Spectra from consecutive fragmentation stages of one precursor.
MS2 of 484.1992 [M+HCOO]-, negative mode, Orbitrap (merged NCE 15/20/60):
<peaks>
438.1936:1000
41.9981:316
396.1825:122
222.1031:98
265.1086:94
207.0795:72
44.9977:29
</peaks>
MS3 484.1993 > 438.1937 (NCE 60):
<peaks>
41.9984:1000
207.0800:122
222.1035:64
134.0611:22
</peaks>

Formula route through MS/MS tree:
C27H26N5O4- -(CH2O2)-> C26H24N5O2-
- Composition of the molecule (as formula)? C26H25N5O2
- Proposed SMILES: CC(=O)N1CCC(NC(=O)c2cc(-c3ccccc3)nc3c2c(C)nn3C)c2ccccc21
